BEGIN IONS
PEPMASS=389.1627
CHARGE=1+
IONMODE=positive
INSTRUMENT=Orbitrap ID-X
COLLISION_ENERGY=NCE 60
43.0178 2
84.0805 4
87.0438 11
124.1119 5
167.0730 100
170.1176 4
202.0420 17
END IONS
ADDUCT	[M+H]+
NEUTRAL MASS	388.1554
FORMULA	C21H25ClN2O3
FRAGMENTS	202.0420 C12H9ClN+; 167.0730 C12H9N+; 124.1119 C8H14N+; 87.0438 C4H7O2+; 84.0805 C5H10N+
GROUPS	carboxylic acid, tertiary amine, benzene ring, pyridine, piperidine, aryl chloride
SMILES	O=C(O)CCCN1CCC(OC(c2ccc(Cl)cc2)c2ccccn2)CC1
NAME	Bepotastine
